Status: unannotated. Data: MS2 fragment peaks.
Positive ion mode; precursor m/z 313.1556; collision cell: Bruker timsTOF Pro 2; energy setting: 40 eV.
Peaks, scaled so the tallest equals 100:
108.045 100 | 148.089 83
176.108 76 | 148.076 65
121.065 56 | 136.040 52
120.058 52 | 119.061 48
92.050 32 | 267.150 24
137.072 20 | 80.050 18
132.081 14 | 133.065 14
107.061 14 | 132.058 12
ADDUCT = [M+H]+
NEUTRAL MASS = 312.1474
FORMULA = C18H20N2O3
SMILES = CCOc1ccc2c(c1)CN(C(C(=O)O)c1cccnc1)CC2
NAME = 2-(7-ethoxy-1,2,3,4-tetrahydroisoquinolin-2-yl)-2-(pyridin-3-yl)acetic acid
